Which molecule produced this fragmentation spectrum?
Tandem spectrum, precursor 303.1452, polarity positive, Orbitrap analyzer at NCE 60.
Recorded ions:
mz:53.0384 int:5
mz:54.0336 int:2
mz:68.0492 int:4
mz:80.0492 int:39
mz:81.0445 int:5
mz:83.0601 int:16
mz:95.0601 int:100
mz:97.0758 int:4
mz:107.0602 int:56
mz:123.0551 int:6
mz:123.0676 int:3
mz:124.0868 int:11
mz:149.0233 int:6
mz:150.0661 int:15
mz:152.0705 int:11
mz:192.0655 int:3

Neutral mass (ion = [M+H]+): 303.1452 - 1.0073 = 302.1379 Da.
Mass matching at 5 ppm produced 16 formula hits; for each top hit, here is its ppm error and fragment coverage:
C15H18N4O3 +0.1 ppm, 100%
C10H19ClN8O +2.9 ppm, 98%
C9H19N8O2P +3.5 ppm, 97%
Chosen: C15H18N4O3. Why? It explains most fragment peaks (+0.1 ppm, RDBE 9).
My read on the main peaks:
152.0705 C8H10NO2+, loss of C7H9N3O
150.0661 C7H8N3O+, loss of C8H11NO2
124.0868 C6H10N3+, loss of C9H9NO3
107.0602 C6H7N2+, loss of C9H12N2O3
95.0601 C5H7N2+, loss of C10H12N2O3
83.0601 C4H7N2+, loss of C11H12N2O3
80.0492 C5H6N+, loss of C10H13N3O3
Putative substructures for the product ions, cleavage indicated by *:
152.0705 *Nc1ccc(OC)c(OC)c1
150.0661 *C(=O)N1CCc2nc[nH]c2C1
124.0868 *N1CCc2nc[nH]c2C1
107.0602 *CCc1nc[nH]c1C*
Assigned: N-(3,4-DIMETHOXYPHENYL)-1H,4H,5H,6H,7H-IMIDAZO[4,5-C]PYRIDINE-5-CARBOXAMIDE / C15H18N4O3 / COc1ccc(NC(=O)N2CCc3nc[nH]c3C2)cc1OC
